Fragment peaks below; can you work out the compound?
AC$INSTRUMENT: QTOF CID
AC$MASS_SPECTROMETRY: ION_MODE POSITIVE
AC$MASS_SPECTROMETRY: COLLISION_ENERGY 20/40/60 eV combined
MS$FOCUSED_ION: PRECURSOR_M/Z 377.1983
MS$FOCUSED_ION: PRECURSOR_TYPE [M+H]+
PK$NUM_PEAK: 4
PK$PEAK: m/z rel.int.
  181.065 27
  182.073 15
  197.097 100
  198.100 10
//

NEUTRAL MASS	376.1899
FORMULA	C22H24N4O2
SMILES	COc1ccccc1-c1ccc(CNC2CCN(c3cnn(C)c3)C2=O)cc1
